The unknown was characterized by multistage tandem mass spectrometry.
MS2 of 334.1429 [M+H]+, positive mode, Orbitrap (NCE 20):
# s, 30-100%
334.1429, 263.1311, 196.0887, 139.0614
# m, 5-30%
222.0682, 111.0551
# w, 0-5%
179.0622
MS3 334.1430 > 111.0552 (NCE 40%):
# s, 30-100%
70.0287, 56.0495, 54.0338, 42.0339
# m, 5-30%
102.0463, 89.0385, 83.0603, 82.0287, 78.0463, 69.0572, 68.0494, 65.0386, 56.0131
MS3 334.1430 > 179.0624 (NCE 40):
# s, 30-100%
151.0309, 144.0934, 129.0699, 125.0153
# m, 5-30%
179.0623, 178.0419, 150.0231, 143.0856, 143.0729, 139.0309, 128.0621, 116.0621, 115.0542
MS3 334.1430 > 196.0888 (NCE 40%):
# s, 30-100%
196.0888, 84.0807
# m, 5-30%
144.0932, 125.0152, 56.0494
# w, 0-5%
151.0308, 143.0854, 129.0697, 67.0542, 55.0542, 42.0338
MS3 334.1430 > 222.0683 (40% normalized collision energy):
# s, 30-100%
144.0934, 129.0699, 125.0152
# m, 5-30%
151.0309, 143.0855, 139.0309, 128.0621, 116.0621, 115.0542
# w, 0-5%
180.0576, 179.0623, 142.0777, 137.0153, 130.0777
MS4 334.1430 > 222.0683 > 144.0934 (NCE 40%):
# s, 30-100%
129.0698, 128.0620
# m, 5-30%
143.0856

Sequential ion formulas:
C16H21ClN5O+ -(C11H14ClN3)-> C5H7N2O+
C16H21ClN5O+ -(C5H9N5O)-> C11H12Cl+
C16H21ClN5O+ -(C5H6N4O)-> C11H15ClN+
C16H21ClN5O+ -(C4H8N4)-> C12H13ClNO+ -(CHClNO)-> C11H12+
Which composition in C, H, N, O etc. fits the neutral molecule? C16H20ClN5O
Predicted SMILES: N(C(=O)N1CCC(c2ccc(Cl)cc2)CC1)c1nnn(C)c1C
What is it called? 4-(4-chlorophenyl)-N-(1,5-dimethyl-1H-1,2,3-triazol-4-yl)piperidine-1-carboxamide
